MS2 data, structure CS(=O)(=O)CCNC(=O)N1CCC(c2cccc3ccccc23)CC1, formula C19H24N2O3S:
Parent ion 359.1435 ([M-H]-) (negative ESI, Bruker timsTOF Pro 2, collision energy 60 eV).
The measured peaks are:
63.9618 9 O2S-
77.9782 54 CH2O2S-
93.0016 100 C2H5O2S-
CCS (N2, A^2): 194.7
